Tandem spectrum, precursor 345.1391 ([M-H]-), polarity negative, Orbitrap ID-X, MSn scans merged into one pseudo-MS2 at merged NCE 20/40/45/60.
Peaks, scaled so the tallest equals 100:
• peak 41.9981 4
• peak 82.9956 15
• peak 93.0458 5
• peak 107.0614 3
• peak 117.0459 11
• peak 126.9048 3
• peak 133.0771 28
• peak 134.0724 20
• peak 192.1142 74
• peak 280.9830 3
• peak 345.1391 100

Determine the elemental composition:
C17H22N4O2S
Canonical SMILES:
C12(CCOCC1)c1nc[nH]c1CCN2CC(=O)NCc1cccs1
